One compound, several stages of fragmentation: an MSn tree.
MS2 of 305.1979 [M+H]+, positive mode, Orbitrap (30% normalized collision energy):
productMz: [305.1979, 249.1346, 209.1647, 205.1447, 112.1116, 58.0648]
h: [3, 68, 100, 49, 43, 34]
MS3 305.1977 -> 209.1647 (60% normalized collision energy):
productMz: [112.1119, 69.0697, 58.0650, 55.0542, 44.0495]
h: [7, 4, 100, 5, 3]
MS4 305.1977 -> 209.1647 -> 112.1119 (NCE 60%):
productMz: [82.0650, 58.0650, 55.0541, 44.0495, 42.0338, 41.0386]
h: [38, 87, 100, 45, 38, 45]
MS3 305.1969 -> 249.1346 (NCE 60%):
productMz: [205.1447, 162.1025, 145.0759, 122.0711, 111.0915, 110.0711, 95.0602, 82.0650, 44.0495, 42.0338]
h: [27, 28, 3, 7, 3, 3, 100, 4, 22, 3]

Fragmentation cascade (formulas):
C16H25N4O2+ -(C4H4N2O)-> C12H21N2O+ -(C5H7NO)-> C7H14N+
C16H25N4O2+ -(C4H8)-> C12H17N4O2+
Question: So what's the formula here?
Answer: C16H24N4O2
Question: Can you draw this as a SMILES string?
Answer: c1ccnc(OCC2CCCN(CC3CC(=O)N(C)C3)C2)n1
